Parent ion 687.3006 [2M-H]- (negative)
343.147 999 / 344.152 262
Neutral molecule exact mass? 344.1536. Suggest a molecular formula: C19H21FN2O3. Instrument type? Bruker timsTOF Pro 2. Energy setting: 20 eV. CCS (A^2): 254.7.
